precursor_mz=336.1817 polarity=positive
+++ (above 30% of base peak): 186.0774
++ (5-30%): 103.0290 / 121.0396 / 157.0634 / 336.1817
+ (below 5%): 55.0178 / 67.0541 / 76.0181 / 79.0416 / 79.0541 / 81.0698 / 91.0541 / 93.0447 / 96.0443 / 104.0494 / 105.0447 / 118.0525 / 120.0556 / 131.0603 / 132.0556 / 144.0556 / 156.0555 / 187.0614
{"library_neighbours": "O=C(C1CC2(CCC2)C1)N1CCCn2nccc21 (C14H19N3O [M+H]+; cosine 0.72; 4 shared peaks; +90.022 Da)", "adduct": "[M+H]+", "candidate_formulas": "C19H21N5O (-0.6 ppm), C19H29NS2 (+0.8 ppm), C11H23ClFN9 (-1.4 ppm), C16H30FNOS2 (-2.6 ppm); 13 CHNOPSFCl formulas within 5 ppm", "formula": "C19H21N5O", "groups": "pyridine; pyrazole", "smiles": "c1cnc(-n2cccn2)c(-c2noc(C3CC3C3CCCCC3)n2)c1", "instrument": "Orbitrap ID-X, MSn scans merged into one pseudo-MS2", "collision_energy": "stepped or merged NCE 20/30/40/60"}
